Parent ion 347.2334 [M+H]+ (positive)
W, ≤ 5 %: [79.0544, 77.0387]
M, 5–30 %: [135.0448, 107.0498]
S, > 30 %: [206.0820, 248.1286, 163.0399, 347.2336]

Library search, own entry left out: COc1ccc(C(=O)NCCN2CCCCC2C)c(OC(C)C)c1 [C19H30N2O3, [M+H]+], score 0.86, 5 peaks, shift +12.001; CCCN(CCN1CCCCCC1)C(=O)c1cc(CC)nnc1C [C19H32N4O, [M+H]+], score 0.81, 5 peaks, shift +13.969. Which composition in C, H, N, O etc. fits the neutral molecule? C20H30N2O3. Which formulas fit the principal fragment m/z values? 248.1286 C14H18NO3+; 206.0820 C11H12NO3+; 163.0399 C9H7O3+; 135.0448 C8H7O2+; 107.0498 C7H7O+. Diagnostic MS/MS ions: 77.0387 = phenyl. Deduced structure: Cc1cc(C(=O)O)ccc1C(=O)N(CCN1CCCCCC1)C(C)C. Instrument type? Bruker timsTOF Pro 2. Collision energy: stepped 20/40/60 eV. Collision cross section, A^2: 189.5.
